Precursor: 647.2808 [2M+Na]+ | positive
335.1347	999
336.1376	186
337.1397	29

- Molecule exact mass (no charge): 312.1449
- what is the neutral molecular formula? C16H19F3N2O
- Formula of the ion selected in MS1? C32H38F6N4NaO2+
- Which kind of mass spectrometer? Bruker timsTOF Pro 2
- CE: stepped 20/40/60 eV
- CCS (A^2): 254.7
